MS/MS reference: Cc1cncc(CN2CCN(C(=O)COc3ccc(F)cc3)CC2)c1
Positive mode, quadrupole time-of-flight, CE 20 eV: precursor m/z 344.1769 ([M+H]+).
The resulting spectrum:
m/z 344.1777:47 = C19H23FN3O2+, 108.0812:100 = C7H10N+, 106.0658:6.
Collision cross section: 182.6
